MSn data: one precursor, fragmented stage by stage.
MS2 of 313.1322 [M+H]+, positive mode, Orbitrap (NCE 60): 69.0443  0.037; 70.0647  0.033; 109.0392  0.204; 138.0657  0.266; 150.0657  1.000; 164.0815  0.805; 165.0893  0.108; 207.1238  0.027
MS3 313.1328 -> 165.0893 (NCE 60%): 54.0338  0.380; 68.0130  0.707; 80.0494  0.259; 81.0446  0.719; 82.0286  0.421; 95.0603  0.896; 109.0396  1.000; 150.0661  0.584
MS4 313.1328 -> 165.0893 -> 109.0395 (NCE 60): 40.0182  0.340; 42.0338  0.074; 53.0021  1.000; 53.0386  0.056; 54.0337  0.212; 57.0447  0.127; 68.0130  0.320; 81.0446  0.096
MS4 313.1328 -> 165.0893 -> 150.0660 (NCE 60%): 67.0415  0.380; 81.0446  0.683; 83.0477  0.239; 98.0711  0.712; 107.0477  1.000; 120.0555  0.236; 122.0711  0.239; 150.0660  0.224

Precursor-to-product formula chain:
C13H21N4O3S+ -(C5H10NO2S)-> C8H11N3O+ -(C3H6N)-> C5H5N2O+
C13H21N4O3S+ -(C5H10NO2S)-> C8H11N3O+ -(CH3)-> C7H8N3O+
Neutral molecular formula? C13H20N4O3S. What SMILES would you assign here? COc1ccnc(N2CC(CN(C)S(=O)(=O)C3CC3)C2)n1.
